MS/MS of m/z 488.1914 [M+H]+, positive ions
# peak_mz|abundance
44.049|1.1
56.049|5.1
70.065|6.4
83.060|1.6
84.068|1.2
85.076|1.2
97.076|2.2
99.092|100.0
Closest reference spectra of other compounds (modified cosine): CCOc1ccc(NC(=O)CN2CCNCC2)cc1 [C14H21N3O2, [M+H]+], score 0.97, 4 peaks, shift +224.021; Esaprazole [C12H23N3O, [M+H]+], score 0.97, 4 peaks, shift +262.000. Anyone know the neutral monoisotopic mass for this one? 487.1831. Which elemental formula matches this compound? C24H24F3N5O3. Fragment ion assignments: 99.092 C5H11N2+, 70.065 C4H8N+, 56.049 C3H6N+. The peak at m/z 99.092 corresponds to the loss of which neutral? C19H14F3N3O3. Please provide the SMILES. Cc1cc(-c2nc(CN3CCNCC3)no2)cc2c1C(=O)N(Cc1ccc(OC(F)(F)F)cc1)C2. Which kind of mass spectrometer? Orbitrap ID-X. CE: NCE 30%.
